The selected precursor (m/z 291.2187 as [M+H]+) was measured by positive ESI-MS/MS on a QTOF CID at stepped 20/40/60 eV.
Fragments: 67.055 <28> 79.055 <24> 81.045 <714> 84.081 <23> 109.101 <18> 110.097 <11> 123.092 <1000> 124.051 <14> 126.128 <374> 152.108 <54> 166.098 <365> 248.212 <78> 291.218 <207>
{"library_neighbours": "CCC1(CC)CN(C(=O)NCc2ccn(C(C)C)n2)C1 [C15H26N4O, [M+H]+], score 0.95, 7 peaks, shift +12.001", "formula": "C16H26N4O", "fragments": "126.128 C8H16N+; 123.092 C7H11N2+; 81.045 C4H5N2+", "rdbe": "6", "smiles": "CC(C)n1ccc(CNC(=O)N2CCC(CC3CC3)C2)n1", "name": "3-(cyclopropylmethyl)-N-{[1-(propan-2-yl)-1H-pyrazol-3-yl]methyl}pyrrolidine-1-carboxamide"}
